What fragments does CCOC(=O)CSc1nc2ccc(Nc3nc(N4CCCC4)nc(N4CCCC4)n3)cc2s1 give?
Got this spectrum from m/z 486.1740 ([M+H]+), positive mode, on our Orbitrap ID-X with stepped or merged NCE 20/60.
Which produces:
70.065 : 21
72.081 : 7
97.076 : 25
122.071 : 23
343.067 : 12
368.165 : 24
371.098 : 30
381.173 : 23
399.130 : 10
400.137 : 13
414.153 : 14
486.174 : 100
